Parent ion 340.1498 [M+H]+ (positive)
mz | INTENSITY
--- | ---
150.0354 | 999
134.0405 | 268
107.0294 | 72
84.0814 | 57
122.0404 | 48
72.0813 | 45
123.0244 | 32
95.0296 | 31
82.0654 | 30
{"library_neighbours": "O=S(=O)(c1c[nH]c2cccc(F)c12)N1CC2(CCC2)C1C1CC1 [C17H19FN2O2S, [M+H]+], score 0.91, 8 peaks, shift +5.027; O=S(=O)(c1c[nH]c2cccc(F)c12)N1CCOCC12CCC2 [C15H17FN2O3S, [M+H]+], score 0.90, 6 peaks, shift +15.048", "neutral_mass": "339.1417", "formula": "C16H22FN3O2S", "rdbe": "7", "smiles": "S(=O)(=O)(c1c[nH]c2cccc(F)c12)N1CCC(CN(C)CC)C1", "instrument": "Bruker timsTOF Pro 2", "collision_energy": "60 eV", "ccs": "173.7"}
